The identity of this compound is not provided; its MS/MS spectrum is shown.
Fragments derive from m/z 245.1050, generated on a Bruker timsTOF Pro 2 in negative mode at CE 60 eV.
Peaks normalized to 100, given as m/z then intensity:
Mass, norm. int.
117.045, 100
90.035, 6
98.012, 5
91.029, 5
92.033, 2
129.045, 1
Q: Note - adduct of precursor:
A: [M-H]-
Q: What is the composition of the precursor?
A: C12H13N4O2-
Q: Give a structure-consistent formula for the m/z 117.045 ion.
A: C7H5N2-
Q: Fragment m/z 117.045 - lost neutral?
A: C5H8N2O2
Q: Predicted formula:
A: C12H14N4O2
Q: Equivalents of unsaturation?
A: 8
Q: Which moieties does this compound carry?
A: amide; pyridine; imidazole
Q: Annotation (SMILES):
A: N(C(=O)c1cnc2ccccn12)C(CC)C(N)=O
